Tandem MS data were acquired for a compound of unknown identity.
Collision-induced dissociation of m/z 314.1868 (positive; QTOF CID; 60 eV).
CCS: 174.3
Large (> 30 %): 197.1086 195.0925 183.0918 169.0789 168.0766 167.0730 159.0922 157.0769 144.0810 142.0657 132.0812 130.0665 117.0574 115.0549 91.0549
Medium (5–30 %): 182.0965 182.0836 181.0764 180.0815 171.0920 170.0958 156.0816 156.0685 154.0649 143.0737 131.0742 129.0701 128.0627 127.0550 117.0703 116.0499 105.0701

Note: [M+H]+ assumed; M = 314.1868 - 1.0073 = 313.1795 Da.
Considering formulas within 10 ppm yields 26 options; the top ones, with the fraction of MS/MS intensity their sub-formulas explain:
C9H25FN7O2P +1.2 ppm, 75%
C18H23N3O2 +1.6 ppm, 93%
C11H20FN9O +6.5 ppm, 87%
The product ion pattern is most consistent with C18H23N3O2 (mass error +1.6 ppm, RDBE 9).
Product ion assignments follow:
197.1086 C13H13N2+, loss of C5H11NO2
183.0918 C12H11N2+, loss of C6H13NO2
167.0730 C12H9N+, loss of C6H15N2O2
159.0922 C10H11N2+, loss of C8H13NO2
157.0769 C10H9N2+, loss of C8H15NO2
142.0657 C10H8N+, loss of C8H16N2O2
91.0549 C7H7+, loss of C11H17N3O2
Fragment-to-structure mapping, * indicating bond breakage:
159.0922 *c1ccnn1-c1ccccc1C
157.0769 *c1ccnn1-c1ccccc1C
91.0549 *c1ccccc1C
The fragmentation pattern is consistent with Cc1ccccc1-n1nccc1C1OCCC1C(=O)NC(C)C, formula C18H23N3O2.
